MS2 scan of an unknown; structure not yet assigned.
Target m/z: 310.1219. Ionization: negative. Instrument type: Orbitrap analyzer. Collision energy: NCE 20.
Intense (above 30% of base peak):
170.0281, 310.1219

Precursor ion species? [M-H]-. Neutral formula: C14H21N3O3S. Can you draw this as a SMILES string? Cc1ccc(S(=O)(=O)NC(=O)NN2CCCCCC2)cc1. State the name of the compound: tolazamide.
